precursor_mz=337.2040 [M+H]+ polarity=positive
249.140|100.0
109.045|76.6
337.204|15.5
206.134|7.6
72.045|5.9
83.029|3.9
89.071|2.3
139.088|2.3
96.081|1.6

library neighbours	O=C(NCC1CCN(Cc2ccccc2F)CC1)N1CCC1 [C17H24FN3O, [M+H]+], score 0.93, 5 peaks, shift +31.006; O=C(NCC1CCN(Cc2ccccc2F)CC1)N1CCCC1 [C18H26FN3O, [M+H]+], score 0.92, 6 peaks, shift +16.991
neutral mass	336.1962
candidate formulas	C18H29N2O2P (+0.2 ppm), C17H25FN4O2 (+1.7 ppm), C20H24N4O (+5.1 ppm), C10H22F2N10O (+6.3 ppm), C12H28N6O3S (+7.0 ppm); 27 CHNOPSFCl formulas within 10 ppm
formula	C17H25FN4O2
smiles	NC(=O)CCNC(=O)NCC1CCN(Cc2ccccc2F)CC1
instrument	Bruker timsTOF Pro 2
collision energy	stepped 20/40/60 eV
ccs	176.6
